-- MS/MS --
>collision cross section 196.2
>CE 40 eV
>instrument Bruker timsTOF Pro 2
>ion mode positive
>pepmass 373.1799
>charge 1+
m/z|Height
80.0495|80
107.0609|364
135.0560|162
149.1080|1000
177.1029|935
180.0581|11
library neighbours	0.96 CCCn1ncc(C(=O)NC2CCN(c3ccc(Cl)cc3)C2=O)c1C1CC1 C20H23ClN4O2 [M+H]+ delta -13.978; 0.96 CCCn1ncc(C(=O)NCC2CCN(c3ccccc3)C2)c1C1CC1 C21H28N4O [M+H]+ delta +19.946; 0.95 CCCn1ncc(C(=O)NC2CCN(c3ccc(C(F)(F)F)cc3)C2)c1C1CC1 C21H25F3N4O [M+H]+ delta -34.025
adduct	[M+H]+
formula	C20H25ClN4O
precursor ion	C20H26ClN4O+
fragments	177.1029 C10H13N2O+, 149.1080 C9H13N2+, 107.0609 C6H7N2+
groups	amide; aniline nitrogen; benzene ring; pyrrolidine; pyrazole; aryl chloride
smiles	CCCn1ncc(C(=O)NC2CCN(c3cccc(Cl)c3)C2)c1C1CC1
